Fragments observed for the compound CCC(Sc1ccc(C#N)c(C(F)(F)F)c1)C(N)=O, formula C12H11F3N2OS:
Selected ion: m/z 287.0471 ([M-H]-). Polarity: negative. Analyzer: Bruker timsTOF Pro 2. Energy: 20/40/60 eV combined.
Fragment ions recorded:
Mass  Abund %  Ion
158.0218  3
170.0221  3  C8H3F3N-
185.0328  100
201.9941  26  C8H3F3NS-
215.0016  20  C9H4F3NS-
244.0409  14  C11H9F3NS-
287.0468  30  C12H10F3N2OS-
CCS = 169.0
